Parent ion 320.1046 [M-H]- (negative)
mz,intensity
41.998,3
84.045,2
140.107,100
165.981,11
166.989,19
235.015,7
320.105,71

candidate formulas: C11H15N9OS (-0.5 ppm), C10H17ClFN7O2 (+0.8 ppm), C13H18F3N3OS (-1.2 ppm), C16H17F2N3S (+2.3 ppm); 26 CHNOPSFCl formulas within 5 ppm
formula: C13H18F3N3OS
smiles: CC(C)(C)NC(=O)C1CCN(c2nc(C(F)(F)F)cs2)C1
instrument: Orbitrap ID-X
collision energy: stepped or merged NCE 20/30/60
